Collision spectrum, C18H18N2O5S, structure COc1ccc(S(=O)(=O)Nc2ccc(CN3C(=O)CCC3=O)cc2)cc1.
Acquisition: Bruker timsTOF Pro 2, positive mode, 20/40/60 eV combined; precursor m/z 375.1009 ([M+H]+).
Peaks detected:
peak_list <- data.frame(moz = c(276.0702, 204.0901, 175.0871, 171.0118, 161.0707, 147.0916, 147.0563, 134.0840, 132.0817, 130.0653, 123.0448, 119.0606, 107.0497, 106.0657, 92.0261, 77.0395),
  I = c(36, 100, 57, 30, 3, 6, 12, 3, 9, 3, 8, 8, 11, 86, 6, 12))
